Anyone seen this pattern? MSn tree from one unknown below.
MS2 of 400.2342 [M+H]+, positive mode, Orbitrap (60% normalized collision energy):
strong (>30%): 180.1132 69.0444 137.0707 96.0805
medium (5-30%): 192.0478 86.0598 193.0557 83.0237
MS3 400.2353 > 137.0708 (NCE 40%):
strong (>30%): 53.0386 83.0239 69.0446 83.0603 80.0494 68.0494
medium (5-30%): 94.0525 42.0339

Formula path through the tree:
C21H30N5O3+ -(C14H21N3O2)-> C7H9N2O+
FORMULA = C21H29N5O3
SMILES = Cc1noc(C2CCN(CC(=O)Nc3ccccc3C(=O)NCC(C)C)CC2)n1
